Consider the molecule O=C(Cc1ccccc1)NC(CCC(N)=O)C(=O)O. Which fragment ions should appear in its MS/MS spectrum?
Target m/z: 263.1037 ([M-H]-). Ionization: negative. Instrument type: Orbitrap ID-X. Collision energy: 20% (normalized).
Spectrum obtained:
127.0508/6
145.0614/100
263.1026/8
